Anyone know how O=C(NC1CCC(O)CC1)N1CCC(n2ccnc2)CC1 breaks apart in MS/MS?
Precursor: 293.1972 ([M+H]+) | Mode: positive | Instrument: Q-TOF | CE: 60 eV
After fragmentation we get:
65.039/4, 67.056/15, 68.050/4, 69.046/37, 77.039/6, 79.055/30, 81.071/53, 82.029/3, 82.067/16, 84.082/100
